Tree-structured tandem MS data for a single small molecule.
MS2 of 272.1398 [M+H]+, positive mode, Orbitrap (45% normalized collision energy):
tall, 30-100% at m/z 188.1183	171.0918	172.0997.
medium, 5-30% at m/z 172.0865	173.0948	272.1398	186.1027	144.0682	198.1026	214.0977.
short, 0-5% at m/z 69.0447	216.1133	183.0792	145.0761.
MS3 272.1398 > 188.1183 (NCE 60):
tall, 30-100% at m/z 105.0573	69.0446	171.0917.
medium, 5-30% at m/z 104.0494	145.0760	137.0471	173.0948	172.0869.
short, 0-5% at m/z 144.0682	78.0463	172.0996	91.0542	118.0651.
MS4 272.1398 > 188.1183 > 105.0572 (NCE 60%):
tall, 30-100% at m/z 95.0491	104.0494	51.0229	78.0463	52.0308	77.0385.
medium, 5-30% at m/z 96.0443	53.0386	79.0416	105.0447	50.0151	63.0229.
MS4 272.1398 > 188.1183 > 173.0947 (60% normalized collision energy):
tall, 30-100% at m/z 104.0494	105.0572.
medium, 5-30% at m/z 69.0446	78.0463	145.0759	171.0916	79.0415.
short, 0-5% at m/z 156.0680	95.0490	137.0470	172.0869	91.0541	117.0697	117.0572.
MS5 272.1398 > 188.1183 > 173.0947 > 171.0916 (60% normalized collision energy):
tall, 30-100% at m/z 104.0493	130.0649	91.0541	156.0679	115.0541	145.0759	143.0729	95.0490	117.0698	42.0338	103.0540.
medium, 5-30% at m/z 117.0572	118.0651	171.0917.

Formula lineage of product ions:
C15H18N3O2+ -(C4H4O2)-> C11H14N3+ -(CH3)-> C10H11N3+
formula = C15H17N3O2
smiles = CC(NC(=O)C1(O)CC1)c1ccc(-n2ccnc2)cc1
